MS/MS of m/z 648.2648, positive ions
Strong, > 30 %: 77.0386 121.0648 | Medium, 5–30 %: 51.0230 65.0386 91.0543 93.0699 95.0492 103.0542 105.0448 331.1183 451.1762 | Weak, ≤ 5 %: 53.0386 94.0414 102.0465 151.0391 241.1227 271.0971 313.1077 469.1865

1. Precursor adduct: [M+NH4]+
2. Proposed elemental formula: C32H38O13
3. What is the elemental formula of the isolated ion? C32H42NO13+
4. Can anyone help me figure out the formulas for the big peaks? 121.0648 C8H9O+, 103.0542 C8H7+, 93.0699 C7H9+, 91.0543 C7H7+, 77.0386 C6H5+
5. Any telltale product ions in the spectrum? 91.0543 = benzyl/tropylium; 77.0386 = phenyl
6. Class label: Lipids and lipid-like molecules > Prenol lipids > Terpene glycosides
7. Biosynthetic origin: Terpenoids > Monoterpenoids
8. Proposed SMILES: CC=C1C(OC2OC(CO)C(O)C(O)C2O)OC=C(C(=O)OCCc2ccc(O)cc2)C1CC(=O)OCCc1ccc(O)cc1
9. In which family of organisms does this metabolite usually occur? Oleaceae
10. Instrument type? Orbitrap ID-X, MSn scans merged into one pseudo-MS2
11. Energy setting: stepped or merged NCE 15/20/40/60
